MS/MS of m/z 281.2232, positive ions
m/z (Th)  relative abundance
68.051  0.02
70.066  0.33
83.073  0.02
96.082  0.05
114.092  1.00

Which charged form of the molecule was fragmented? [M+H]+. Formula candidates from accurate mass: C13H29FN2O3 (-1.1 ppm), C16H28N2O2 (+3.0 ppm), C11H29ClN6 (+6.1 ppm), C9H25FN8O (+8.5 ppm), C11H26F2N6 (-9.9 ppm); 6 CHNOPSFCl formulas within 10 ppm. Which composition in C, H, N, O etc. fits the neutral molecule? C16H28N2O2. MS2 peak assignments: 114.092 C6H12NO+; 96.082 C6H10N+; 70.066 C4H8N+. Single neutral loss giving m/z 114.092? C10H17NO. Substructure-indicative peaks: 70.066 = pyrrolinium (proline/pyrrolidine immonium). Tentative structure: O=C(C1CCCN1CCO)N1CCCC1C1CCCC1. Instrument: Bruker timsTOF Pro 2. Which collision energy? 60 eV. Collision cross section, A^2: 169.6.
